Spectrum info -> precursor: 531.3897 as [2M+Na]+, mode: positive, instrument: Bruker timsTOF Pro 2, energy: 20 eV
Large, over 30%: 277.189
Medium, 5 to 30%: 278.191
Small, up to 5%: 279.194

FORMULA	C14H26N2O2
FRAGMENTS	277.189 C14H26N2NaO2+
